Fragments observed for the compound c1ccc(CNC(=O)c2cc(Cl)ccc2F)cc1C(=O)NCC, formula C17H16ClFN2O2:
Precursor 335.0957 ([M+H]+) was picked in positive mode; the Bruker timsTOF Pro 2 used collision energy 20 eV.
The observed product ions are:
- 119.0497(8%) [C8H7O+]
- 162.0919(12%) [C10H12NO+]
- 290.0383(100%) [C15H10ClFNO2+]
- 335.0963(15%) [C17H17ClFN2O2+]
